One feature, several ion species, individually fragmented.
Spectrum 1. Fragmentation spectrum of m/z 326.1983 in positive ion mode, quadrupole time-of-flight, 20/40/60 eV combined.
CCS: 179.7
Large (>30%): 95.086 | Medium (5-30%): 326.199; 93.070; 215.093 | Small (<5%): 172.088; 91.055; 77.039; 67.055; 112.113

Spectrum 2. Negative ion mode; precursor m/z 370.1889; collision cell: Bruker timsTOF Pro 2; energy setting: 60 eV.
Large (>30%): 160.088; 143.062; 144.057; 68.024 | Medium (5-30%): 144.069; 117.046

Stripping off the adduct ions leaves 325.1910 from 326.1983 as [M+H]+; 325.1907 from 370.1889 as [M+HCOO]-.
1. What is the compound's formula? C18H23N5O
2. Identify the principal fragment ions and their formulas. from the [M+HCOO]- precursor, 160.088 C9H10N3-; 144.069 C9H8N2-; 144.057 C8H6N3-; 143.062 C9H7N2-; 68.024 C2H2N3-
3. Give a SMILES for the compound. CC(NC(=O)NC(C1CC1)C1CC1)c1cccc(-n2cncn2)c1
